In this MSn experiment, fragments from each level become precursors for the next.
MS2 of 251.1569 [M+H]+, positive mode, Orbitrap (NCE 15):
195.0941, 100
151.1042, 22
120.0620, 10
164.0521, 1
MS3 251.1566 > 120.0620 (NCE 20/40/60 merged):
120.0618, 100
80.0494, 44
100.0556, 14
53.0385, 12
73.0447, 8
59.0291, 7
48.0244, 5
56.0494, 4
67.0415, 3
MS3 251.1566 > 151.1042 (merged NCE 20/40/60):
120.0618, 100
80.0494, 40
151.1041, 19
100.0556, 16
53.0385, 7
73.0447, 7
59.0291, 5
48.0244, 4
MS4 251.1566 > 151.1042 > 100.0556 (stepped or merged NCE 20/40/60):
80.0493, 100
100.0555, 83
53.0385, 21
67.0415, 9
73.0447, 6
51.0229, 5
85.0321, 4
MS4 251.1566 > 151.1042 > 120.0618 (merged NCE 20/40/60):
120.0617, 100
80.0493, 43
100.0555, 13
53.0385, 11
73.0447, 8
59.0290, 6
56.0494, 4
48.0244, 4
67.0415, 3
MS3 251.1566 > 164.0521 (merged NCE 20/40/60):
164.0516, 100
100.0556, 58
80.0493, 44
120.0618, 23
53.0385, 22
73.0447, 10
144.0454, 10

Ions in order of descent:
C11H21F2N2O2+ -(C6H13NO2)-> C5H8F2N+
C11H21F2N2O2+ -(C5H8O2)-> C6H13F2N2+ -(CH6FN)-> C5H7FN+
C11H21F2N2O2+ -(C5H8O2)-> C6H13F2N2+ -(CH5N)-> C5H8F2N+
C11H21F2N2O2+ -(C5H13N)-> C6H8F2NO2+
- Identify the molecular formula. C11H20F2N2O2
- Elucidated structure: CNCC1CC(F)(F)CN1C(=O)OC(C)(C)C
